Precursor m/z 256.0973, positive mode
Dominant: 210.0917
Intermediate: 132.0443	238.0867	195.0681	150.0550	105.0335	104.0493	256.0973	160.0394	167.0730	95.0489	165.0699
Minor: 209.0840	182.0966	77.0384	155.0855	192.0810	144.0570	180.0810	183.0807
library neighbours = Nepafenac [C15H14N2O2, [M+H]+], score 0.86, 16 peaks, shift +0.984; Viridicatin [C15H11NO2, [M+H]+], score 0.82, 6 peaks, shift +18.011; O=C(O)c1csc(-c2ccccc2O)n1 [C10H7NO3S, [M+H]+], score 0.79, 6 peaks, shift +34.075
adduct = [M+H]+
formula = C15H13NO3
precursor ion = C15H14NO3+
fragments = 238.0867 C15H12NO2+; 210.0917 C14H12NO+; 195.0681 C13H9NO+; 150.0550 C8H8NO2+; 132.0443 C8H6NO+
diagnostic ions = 105.0335 = benzoyl
name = Amfenac
smiles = Nc1c(CC(=O)O)cccc1C(=O)c1ccccc1
instrument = Orbitrap ID-X
collision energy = NCE 20/30/60 merged
